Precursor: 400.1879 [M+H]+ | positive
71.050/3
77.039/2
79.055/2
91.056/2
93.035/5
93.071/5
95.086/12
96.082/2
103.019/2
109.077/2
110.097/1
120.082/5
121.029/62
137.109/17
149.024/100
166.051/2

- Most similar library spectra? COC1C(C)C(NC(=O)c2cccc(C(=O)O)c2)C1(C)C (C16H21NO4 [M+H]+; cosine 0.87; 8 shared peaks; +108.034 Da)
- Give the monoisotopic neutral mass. 399.1794
- Possible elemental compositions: C15H31Cl2N5O3 (+0.6 ppm), C16H28F3N3O3S (+0.7 ppm), C21H25N3O5 (+3.0 ppm), C13H26F5N3O5 (+3.4 ppm); 90 CHNOPSFCl formulas within 10 ppm
- What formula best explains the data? C21H25N3O5
- Fragmentation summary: 149.024 C8H5O3+, 137.109 C8H13N2+, 121.029 C7H5O2+
- Diagnostic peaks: 77.039 = phenyl
- Structure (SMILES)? C1CCCC(NC(=O)c2cccc(C(=O)O)c2)(c2noc(C3CCCO3)n2)CC1
- MS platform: Bruker timsTOF Pro 2
- CE: 60 eV
- Collision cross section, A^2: 198.6
